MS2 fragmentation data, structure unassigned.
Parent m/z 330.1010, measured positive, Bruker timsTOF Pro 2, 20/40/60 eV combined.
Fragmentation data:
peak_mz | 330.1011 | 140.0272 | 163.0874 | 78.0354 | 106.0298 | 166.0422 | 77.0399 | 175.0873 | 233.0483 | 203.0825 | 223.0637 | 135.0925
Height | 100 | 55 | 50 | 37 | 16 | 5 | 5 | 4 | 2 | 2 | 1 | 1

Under [M+H]+, neutral M equals 330.1010 - 1.0073 = 329.0937 Da.
Mass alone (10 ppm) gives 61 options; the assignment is C17H16ClN3O2, error +1.9 ppm, RDBE 11.
My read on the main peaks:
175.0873 C10H11N2O+, loss of C7H6ClNO
166.0422 C9H9ClN+, loss of C8H8N2O2
163.0874 C9H11N2O+, loss of C8H6ClNO
140.0272 C7H7ClN+, loss of C10H10N2O2
106.0298 C6H4NO+, loss of C11H13ClN2O
78.0354 C5H4N+, loss of C12H13ClN2O2
77.0399 C6H5+, loss of C11H12ClN3O2; phenyl
Structure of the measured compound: N-[1-(2-chlorophenyl)-2-oxopyrrolidin-3-yl]-N-methylpyridine-2-carboxamide, C17H16ClN3O2, CN(C(=O)c1ccccn1)C1CCN(c2ccccc2Cl)C1=O.
